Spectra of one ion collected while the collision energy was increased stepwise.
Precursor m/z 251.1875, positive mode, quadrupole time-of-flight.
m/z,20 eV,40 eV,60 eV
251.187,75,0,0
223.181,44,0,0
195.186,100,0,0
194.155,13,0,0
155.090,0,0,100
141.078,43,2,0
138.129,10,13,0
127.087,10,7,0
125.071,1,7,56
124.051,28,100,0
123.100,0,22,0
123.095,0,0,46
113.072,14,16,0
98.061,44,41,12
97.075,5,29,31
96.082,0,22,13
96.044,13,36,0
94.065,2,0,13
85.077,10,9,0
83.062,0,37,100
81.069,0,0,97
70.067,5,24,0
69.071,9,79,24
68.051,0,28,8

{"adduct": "[M+H]+", "fragments": "141.078 C5H9N4O+, 138.129 C9H16N+, 124.051 C5H6N3O+, 98.061 C5H8NO+, 96.082 C6H10N+, 96.044 C5H6NO+, 94.065 C6H8N+, 81.069 C6H9+", "formula": "C13H22N4O", "smiles": "Cc1c(C(=O)NCC2CCCC2(C)C)nnn1C"}
